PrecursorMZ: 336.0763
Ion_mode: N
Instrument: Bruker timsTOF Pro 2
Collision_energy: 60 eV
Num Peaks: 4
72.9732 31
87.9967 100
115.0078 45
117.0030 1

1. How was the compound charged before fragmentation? [M-H]-
2. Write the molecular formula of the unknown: C15H16ClN3O4
3. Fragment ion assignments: 115.0078 C4H4ClN2-
4. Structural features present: carboxylic acid, amide, benzene ring, pyrazole, aryl chloride
5. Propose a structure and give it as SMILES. CN(Cc1ccc(OCC(=O)O)cc1)C(=O)c1c(Cl)cnn1C
